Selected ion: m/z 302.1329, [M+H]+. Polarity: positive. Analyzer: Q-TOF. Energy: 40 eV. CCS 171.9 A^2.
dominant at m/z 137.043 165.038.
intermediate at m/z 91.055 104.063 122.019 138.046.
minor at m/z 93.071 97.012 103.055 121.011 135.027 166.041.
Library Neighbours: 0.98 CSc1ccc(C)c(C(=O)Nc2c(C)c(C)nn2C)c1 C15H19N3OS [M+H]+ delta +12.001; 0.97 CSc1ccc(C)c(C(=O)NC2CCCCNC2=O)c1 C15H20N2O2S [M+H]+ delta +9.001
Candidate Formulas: C16H19N3OS (+2.5 ppm), C10H19ClF3N5 (-8.3 ppm), C8H18ClF2N7O (+8.9 ppm), C10H24ClN3O3S (+9.7 ppm); 33 CHNOPSFCl formulas within 10 ppm
Formula: C16H19N3OS
Groups: amide; thioether; benzene ring; pyrazole
Smiles: C1CC1c1n[nH]c(NC(=O)c2cc(SC)ccc2C)c1C
